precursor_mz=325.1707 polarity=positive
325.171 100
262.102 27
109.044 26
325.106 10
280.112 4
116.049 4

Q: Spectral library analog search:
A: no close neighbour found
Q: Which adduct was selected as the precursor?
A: [M+H]+
Q: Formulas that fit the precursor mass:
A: C20H21FN2O (-1.1 ppm), C14H29ClN2O2S (-1.2 ppm), C11H24N4O7 (-3.3 ppm); 17 CHNOPSFCl formulas within 5 ppm
Q: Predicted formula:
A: C20H21FN2O
Q: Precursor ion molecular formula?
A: C20H22FN2O+
Q: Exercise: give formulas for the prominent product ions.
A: 280.112 C18H15FNO+; 262.102 C18H13FN+; 116.049 C8H6N+; 109.044 C7H6F+
Q: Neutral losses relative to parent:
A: C2H7N (dimethylamine or ethylamine) to 280.112
Q: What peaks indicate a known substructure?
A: 109.044 = fluorobenzyl
Q: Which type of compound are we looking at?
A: Benzene and substituted derivatives / Phenylbutylamines
Q: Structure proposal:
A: CN(C)CCCC1(c2ccc(F)cc2)OCc2cc(C#N)ccc21
Q: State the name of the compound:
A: Escitalopram
Q: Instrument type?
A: Orbitrap ID-X
Q: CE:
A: NCE 20%
